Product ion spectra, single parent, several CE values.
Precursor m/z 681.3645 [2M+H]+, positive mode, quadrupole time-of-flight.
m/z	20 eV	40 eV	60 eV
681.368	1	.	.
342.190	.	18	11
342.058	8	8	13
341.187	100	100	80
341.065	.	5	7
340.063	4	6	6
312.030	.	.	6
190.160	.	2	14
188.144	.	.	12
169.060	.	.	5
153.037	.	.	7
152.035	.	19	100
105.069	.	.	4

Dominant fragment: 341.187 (C20H25N2O3+) at low energy, 152.035 (C7H6NO3+) at high energy.
{"formula": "C20H24N2O3", "smiles": "COc1cc(=O)[nH]cc1C(=O)N1CCCCCC1c1cccc(C)c1"}
